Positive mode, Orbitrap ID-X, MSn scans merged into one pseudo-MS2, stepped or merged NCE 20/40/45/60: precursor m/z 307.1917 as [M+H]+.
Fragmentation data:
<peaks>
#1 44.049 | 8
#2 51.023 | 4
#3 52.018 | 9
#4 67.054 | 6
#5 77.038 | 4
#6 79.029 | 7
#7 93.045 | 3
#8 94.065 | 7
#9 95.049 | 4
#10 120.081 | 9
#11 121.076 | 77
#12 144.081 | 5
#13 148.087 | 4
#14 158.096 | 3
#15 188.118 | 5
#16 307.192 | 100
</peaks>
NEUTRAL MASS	306.1844
PRECURSOR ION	C19H23N4+
FRAGMENTS	121.076 C7H9N2+, 120.081 C8H10N+, 44.049 C2H6N+
DIAGNOSTIC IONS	77.038 = phenyl
FORMULA	C19H22N4
RDBE	11
GROUPS	aniline nitrogen, benzene ring, pyrrolidine, pyrimidine
SMILES	C1(c2cc(N3CC4CN(c5ccccc5)CC4C3)ncn2)CC1
